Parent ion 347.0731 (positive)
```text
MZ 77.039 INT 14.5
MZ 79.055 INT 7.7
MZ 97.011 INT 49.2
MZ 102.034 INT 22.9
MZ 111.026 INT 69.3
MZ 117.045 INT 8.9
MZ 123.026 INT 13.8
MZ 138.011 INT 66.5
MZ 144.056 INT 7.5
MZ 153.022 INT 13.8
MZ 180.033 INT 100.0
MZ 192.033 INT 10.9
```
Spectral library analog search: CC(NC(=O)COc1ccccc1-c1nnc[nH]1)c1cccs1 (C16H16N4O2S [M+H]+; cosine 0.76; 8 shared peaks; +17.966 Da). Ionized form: [M+H]+. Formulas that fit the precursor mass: C16H15ClN4OS (+0.9 ppm), C8H11ClF4N8O (-6.4 ppm), C11H17F3N2O3S2 (+7.4 ppm); 121 CHNOPSFCl formulas within 10 ppm. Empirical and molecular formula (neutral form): C16H15ClN4OS. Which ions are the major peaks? 192.033 C9H7ClN3+, 180.033 C8H7ClN3+, 144.056 C8H6N3+, 111.026 C6H7S+, 97.011 C5H5S+, 79.055 C6H7+, 77.039 C6H5+. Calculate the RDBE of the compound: 11. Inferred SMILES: O=C(Cn1ncnc1-c1ccccc1Cl)NCCc1cccs1. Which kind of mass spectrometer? Bruker timsTOF Pro 2. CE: 60 eV. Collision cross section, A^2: 182.6.
